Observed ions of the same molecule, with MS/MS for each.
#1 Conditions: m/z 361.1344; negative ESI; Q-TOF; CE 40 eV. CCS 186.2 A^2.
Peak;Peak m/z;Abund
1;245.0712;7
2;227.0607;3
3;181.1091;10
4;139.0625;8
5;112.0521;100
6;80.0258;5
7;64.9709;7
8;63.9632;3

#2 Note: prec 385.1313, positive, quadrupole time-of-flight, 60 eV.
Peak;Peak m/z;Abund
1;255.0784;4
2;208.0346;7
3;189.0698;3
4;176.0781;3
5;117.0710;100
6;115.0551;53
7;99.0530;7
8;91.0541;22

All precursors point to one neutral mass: 362.1417 from 361.1344 as [M-H]-; 362.1421 from 385.1313 as [M+Na]+.
{"formula": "C17H22N4O3S", "fragments": "from the [M-H]- precursor, 245.0712 C8H13N4O3S-, 181.1091 C8H13N4O-, 139.0625 C5H7N4O-, 112.0521 C4H6N3O-, 64.9709 HO2S-", "smiles": "COCc1nc2n(n1)CCCC2NS(=O)(=O)C1Cc2ccccc2C1"}
